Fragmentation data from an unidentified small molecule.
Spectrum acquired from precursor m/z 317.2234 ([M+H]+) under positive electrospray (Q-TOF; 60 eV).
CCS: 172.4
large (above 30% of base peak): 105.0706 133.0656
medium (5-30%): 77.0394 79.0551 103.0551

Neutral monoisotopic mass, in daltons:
316.2151
Label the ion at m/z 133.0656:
C9H9O+
Single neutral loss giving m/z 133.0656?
C10H20N2O
What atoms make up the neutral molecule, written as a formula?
C19H28N2O2
How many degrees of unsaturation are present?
7
Top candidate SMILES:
Cc1cccc(C(=O)N2CCC(N3CCOCC3C)CC2)c1C
